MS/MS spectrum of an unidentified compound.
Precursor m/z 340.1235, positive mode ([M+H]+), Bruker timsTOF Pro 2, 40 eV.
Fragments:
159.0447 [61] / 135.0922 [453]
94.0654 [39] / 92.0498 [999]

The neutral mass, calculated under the [M+H]+ assumption, is 340.1235 - 1.0073 = 339.1162 Da.
Elemental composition C17H17N5OS (+2.5 ppm, RDBE 12), picked from 64 formulas within 10 ppm.
Explained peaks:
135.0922 C8H11N2+, loss of C9H7N3OS
94.0654 C6H8N+, loss of C11H10N4OS
92.0498 C6H6N+, loss of C11H12N4OS
Structural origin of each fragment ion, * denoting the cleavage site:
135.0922 *CN(C)Cc1cccnc1
Hence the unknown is CN(Cc1cccnc1)Cc1nnc(C(=O)Nc2ccccc2)s1, corresponding to C17H17N5OS.
